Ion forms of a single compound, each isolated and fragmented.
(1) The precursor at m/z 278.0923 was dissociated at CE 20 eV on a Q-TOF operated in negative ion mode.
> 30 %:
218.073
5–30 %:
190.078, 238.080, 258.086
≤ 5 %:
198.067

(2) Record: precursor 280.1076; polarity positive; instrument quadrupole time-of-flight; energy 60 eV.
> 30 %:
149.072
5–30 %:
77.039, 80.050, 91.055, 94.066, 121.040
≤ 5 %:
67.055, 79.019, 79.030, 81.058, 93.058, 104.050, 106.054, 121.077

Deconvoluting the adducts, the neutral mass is 279.0996 from 278.0923 as [M-H]-; 279.1003 from 280.1076 as [M+H]+.
FORMULA: C11H13F4N3O
FRAGMENTS: from the [M-H]- precursor, 258.086 C11H11F3N3O-, 238.080 C11H10F2N3O-, 218.073 C11H9FN3O-, 190.078 C10H9FN3-
SMILES: O=C(NCC(F)(F)C(F)F)c1[nH]nc2c1CCCC2
NAME: N-(2,2,3,3-tetrafluoropropyl)-4,5,6,7-tetrahydro-2H-indazole-3-carboxamide
